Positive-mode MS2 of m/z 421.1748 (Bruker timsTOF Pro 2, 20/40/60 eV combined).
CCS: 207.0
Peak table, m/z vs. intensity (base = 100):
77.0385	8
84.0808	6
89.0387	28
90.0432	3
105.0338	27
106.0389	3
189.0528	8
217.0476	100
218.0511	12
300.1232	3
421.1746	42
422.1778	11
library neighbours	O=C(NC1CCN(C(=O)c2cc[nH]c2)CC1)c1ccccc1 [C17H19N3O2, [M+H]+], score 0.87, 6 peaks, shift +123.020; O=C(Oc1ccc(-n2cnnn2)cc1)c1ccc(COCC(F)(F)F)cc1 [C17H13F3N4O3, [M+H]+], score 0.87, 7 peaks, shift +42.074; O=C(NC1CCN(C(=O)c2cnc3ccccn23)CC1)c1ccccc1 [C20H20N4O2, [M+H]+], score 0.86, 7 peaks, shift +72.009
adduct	[M+H]+
candidate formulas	C22H23F3N2O3 (+3.4 ppm), C12H21F5N8O3 (+4.4 ppm), C25H20N6O (-5.6 ppm); 172 CHNOPSFCl formulas within 10 ppm
formula	C22H23F3N2O3
fragments	217.0476 C10H8F3O2+; 189.0528 C9H8F3O+; 105.0338 C7H5O+; 89.0387 C7H5+; 77.0385 C6H5+
diagnostic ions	105.0338 = benzoyl; 84.0808 = tetrahydropyridinium (piperidine type); 77.0385 = phenyl
smiles	O=C(NC1CCN(C(=O)c2ccc(COCC(F)(F)F)cc2)CC1)c1ccccc1
